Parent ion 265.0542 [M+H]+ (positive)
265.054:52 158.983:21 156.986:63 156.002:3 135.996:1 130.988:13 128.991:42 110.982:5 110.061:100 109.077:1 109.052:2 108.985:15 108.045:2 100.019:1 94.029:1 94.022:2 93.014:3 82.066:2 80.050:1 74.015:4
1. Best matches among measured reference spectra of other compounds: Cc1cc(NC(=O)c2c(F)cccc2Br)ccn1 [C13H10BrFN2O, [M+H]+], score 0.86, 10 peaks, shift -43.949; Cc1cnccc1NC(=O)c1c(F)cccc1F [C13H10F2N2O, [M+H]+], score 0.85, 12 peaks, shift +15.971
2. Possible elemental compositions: C5H12Cl2F2N6 (+0.3 ppm), C13H10ClFN2O (+1.3 ppm), C5H14ClFN4O3S (+3.8 ppm), C9H16Cl2F2O2 (-9.9 ppm); 38 CHNOPSFCl formulas within 10 ppm
3. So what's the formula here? C13H10ClFN2O
4. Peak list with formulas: 156.986 C7H3ClFO+, 128.991 C6H3ClF+, 74.015 C6H2+
5. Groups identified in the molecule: amide, benzene ring, pyridine, aryl fluoride, aryl chloride
6. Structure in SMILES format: Cc1cnccc1NC(=O)c1ccc(Cl)cc1F
7. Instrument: Bruker timsTOF Pro 2
8. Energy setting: 20/40/60 eV combined
9. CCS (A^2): 156.5
